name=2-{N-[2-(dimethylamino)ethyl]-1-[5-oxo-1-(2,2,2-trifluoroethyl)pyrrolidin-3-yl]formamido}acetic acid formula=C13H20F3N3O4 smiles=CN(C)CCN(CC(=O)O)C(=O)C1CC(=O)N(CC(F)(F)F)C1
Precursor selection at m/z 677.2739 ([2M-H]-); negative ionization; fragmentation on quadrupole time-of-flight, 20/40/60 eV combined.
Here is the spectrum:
338.1336/100% <C13H19F3N3O4->;
183.1140/16% <C9H15N2O2->;
294.1431/13% <C12H19F3N3O2->;
144.0266/3% <C6H4F2NO->
